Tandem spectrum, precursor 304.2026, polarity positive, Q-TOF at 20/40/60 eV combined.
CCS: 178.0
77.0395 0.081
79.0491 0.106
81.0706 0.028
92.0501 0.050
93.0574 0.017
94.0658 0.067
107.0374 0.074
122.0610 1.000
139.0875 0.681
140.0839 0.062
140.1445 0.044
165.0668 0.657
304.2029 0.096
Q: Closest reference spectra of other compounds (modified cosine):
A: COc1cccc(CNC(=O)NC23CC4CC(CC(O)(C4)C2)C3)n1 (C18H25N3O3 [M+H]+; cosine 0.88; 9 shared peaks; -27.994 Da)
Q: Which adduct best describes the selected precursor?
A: [M+H]+
Q: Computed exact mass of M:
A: 303.1947
Q: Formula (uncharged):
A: C17H25N3O2
Q: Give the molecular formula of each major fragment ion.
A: 165.0668 C8H9N2O2+, 140.0839 C6H10N3O+, 139.0875 C7H11N2O+, 122.0610 C7H8NO+, 107.0374 C6H5NO+, 94.0658 C6H8N+, 92.0501 C6H6N+, 77.0395 C6H5+
Q: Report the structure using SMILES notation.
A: C1CCCCC1C1CC1NC(=O)NCc1cccc(OC)n1
Q: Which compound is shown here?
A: 3-[(1R,2S)-2-cyclohexylcyclopropyl]-1-[(6-methoxypyridin-2-yl)methyl]urea
